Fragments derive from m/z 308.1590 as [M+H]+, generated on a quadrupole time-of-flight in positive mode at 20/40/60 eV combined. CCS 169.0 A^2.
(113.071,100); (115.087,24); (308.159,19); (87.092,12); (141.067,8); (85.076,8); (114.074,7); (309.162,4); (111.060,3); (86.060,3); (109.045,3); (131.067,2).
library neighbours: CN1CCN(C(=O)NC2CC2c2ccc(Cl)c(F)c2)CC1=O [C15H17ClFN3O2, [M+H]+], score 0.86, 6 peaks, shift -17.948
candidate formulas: C16H22FN3S (-0.4 ppm), C13H20F3N3O2 (+3.1 ppm), C13H23F2N3OS (-4.1 ppm), C10H21N5O6 (+8.3 ppm), C18H20F3N (-10.0 ppm); 20 CHNOPSFCl formulas within 10 ppm
formula: C13H20F3N3O2
groups: lactam; urea; piperazine; trifluoromethyl
smiles: CN1CCN(C(=O)NC(C2CCCC2)C(F)(F)F)CC1=O
